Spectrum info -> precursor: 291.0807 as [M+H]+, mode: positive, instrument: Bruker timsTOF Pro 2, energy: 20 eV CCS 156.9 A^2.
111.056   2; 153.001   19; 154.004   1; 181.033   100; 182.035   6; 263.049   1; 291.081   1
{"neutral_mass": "290.0725", "candidate_formulas": "C11H15FN2O4S (-0.8 ppm), C14H14N2O3S (+3.1 ppm), C13H19ClO3S (-3.2 ppm), C12H16FO5P (+5.1 ppm), C14H14F4S (-6.2 ppm); 54 CHNOPSFCl formulas within 10 ppm", "formula": "C14H14N2O3S", "rdbe": "9", "smiles": "CCS(=O)c1ccccc1C(=O)Nc1ncccc1O"}
